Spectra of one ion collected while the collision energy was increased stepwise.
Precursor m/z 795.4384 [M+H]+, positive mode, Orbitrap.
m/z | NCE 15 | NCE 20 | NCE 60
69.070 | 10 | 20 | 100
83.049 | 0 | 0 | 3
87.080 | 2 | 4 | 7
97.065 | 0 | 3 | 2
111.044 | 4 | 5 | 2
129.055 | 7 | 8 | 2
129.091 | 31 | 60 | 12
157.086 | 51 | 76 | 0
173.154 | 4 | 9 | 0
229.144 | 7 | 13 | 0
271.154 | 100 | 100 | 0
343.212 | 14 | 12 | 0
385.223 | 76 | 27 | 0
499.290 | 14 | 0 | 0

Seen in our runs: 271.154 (C14H23O5+) tops the low-energy scan, 69.070 (C5H9+) tops the high-energy scan.
Question: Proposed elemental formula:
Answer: C38H66O17
Question: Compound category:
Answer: Carboxylic acids and derivatives / Hexacarboxylic acids and derivatives
Question: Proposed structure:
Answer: O(C(=O)C(OC(=O)C(OC(C)=O)C(C)CC)C(C)CC)C(C(=O)OC(C(=O)OC(C(=O)OCC(O)C(O)C(O)C(O)CO)C(C)CC)C(C)CC)C(C)CC
